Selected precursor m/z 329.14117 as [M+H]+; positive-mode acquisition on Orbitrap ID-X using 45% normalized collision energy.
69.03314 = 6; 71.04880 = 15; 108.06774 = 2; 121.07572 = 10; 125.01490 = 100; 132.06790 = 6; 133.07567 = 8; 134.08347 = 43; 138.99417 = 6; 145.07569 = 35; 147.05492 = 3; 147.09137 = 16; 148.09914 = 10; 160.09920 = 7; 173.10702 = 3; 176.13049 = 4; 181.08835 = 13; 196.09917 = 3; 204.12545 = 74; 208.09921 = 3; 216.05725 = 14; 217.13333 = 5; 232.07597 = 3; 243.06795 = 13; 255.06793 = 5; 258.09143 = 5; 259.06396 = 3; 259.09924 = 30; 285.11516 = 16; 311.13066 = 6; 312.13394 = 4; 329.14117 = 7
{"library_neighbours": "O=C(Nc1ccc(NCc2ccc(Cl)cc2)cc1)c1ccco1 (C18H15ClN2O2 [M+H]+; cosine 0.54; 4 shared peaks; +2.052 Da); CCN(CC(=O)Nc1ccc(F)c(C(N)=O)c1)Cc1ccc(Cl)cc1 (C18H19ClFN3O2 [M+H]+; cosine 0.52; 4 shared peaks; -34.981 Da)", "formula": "C19H21ClN2O", "fragments": "204.12545 C12H16N2O+; 134.08347 C8H10N2+; 125.01490 C7H6Cl+", "diagnostic_ions": "125.01490 = chlorobenzyl", "rdbe": "10", "groups": "ketone; aniline nitrogen; benzene ring; piperidine; aryl chloride", "smiles": "CC1CCN(c2cc(N)cc(C(=O)c3ccc(Cl)cc3)c2)CC1"}
